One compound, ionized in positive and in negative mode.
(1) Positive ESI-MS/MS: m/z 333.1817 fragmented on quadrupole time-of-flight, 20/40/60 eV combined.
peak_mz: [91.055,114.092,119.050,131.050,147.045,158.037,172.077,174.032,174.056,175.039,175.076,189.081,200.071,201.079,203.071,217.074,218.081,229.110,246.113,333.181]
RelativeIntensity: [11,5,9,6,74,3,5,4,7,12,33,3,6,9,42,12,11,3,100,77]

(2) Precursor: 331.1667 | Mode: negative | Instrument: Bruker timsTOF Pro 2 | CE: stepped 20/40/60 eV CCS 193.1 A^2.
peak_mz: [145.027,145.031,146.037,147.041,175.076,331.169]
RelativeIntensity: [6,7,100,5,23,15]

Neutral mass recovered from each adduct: 332.1744 from 333.1817 as [M+H]+; 332.1740 from 331.1667 as [M-H]-.
Q: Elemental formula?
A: C18H24N2O4
Q: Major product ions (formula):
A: from the [M+H]+ precursor, 246.113 C14H16NO3+, 203.071 C12H11O3+, 175.076 C11H11O2+, 175.039 C10H7O3+, 147.045 C9H7O2+
Q: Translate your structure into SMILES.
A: CCOc1ccc2c(c1)C=C(C(=O)NCCN1CCOCC1)CO2
